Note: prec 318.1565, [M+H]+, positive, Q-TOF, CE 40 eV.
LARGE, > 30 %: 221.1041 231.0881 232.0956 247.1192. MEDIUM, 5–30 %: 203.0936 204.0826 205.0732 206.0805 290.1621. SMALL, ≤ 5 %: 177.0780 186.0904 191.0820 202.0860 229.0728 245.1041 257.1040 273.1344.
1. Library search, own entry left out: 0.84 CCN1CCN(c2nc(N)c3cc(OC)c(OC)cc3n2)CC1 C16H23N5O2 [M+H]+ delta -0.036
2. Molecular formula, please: C15H19N5O3
3. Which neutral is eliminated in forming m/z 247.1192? C3H5NO
4. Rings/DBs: 9
5. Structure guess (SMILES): COc1cc2nc(N3CCNC(=O)C3C)nc(N)c2cc1OC
